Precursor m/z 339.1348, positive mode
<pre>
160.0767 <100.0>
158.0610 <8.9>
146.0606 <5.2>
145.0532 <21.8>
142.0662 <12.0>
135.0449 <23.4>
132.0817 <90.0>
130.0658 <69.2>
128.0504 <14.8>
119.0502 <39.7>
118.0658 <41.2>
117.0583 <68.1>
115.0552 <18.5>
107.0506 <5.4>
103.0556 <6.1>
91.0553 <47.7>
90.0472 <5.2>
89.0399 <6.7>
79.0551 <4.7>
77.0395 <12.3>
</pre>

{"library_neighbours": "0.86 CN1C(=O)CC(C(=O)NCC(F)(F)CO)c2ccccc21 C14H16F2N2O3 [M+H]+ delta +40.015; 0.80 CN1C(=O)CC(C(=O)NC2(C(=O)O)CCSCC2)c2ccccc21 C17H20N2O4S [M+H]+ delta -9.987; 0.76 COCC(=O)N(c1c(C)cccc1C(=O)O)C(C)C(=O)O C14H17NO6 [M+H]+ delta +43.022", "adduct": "[M+H]+", "neutral_mass": "338.1267", "formula": "C19H18N2O4", "precursor_ion": "C19H19N2O4+", "diagnostic_ions": "91.0553 = benzyl/tropylium; 77.0395 = phenyl", "rdbe": "12", "groups": "carboxylic acid; amide; lactam; benzene ring", "smiles": "c12ccccc1C(C(=O)NCc1cccc(C(=O)O)c1)CC(=O)N2C", "instrument": "Bruker timsTOF Pro 2", "collision_energy": "60 eV", "ccs": "172.2"}
